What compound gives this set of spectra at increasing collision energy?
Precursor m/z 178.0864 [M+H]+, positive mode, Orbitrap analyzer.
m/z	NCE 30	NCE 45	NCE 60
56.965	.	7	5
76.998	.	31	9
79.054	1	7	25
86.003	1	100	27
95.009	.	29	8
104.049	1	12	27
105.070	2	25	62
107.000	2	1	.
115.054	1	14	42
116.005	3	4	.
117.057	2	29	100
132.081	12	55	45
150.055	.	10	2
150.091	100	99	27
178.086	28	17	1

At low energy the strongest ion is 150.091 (C9H12NO+), but at high energy 117.057 (C8H7N+) outgrows it.
fragments	150.091 C9H12NO+, 150.055 C8H8NO2+, 132.081 C9H10N+, 117.057 C8H7N+, 115.054 C9H7+, 104.049 C7H6N+
formula	C10H11NO2
smiles	O=C(O)c1ccc2c(n1)CCCC2
